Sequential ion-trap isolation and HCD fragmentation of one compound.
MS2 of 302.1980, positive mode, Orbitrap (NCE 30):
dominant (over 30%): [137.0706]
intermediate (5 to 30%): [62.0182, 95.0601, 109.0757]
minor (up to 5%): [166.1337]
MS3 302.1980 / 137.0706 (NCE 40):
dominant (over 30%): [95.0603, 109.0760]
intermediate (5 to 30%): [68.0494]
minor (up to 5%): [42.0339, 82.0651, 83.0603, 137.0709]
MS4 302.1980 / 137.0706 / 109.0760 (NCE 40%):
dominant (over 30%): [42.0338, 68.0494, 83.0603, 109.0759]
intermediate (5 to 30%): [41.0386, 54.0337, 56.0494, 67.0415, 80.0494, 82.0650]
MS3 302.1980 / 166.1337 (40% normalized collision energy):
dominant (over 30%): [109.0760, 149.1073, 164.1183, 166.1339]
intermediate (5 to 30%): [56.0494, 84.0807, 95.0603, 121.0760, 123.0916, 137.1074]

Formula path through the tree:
C16H24N5O+, minus C9H15N3 gives C7H9N2O+, minus CO gives C6H9N2+
C16H24N5O+, minus C7H8N2O gives C9H16N3+
Adduct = [M+H]+
Formula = C16H23N5O
Smiles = C1CC(c2cc(C)[nH]n2)CCN1C(=O)CCc1ccn(C)n1
